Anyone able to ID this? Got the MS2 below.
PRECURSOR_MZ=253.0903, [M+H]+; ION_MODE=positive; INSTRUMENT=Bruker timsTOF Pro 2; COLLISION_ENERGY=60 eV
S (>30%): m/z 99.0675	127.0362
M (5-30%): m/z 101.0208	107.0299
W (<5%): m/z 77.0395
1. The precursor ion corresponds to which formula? C11H11F2N4O+
2. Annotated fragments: 127.0362 C7H5F2+, 99.0675 C3H7N4+
3. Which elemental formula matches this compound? C11H10F2N4O
4. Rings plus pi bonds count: 8
5. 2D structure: Cn1cnnc1NC(=O)Cc1ccc(F)cc1F
